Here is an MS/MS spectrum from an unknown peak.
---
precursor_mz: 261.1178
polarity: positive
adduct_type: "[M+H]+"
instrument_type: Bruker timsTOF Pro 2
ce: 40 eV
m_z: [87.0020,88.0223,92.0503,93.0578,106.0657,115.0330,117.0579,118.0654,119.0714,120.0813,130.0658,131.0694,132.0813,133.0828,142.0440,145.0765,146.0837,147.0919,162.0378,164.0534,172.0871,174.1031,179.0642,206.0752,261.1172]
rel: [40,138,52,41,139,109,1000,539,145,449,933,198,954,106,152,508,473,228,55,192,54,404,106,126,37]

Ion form [M+H]+; neutral M computed as 261.1178 - 1.0073 = 260.1105.
10 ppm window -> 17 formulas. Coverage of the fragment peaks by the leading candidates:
C13H16N4S +3.7 ppm, 94%
C5H12F4N8 -6.1 ppm, 79%
C15H14F2N2 -7.6 ppm, 76%
Second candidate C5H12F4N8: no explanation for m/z 142.0440. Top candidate C13H16N4S: C5H8N3S+.
best_formula=C13H16N4S ppm_error=+3.7 rdbe=8
Assigned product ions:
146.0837 C9H10N2+, loss of C4H7N2S
145.0765 C9H9N2+, loss of C4H8N2S
132.0813 C9H10N+, loss of C4H7N3S
130.0658 C9H8N+, loss of C4H9N3S
120.0813 C8H10N+, loss of C5H7N3S
118.0654 C8H8N+, loss of C5H9N3S
117.0579 C8H7N+, loss of C5H10N3S
Q: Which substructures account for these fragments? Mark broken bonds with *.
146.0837 *N1CCC(c2ccccn2)C1
145.0765 *N1CCC(c2ccccn2)C1
132.0813 *CCC(C*)c1ccccn1
130.0658 *CCC(C*)c1ccccn1
Our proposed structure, CCc1nsc(N2CCC(c3ccccn3)C2)n1, matches the formula C13H16N4S.
WARNING: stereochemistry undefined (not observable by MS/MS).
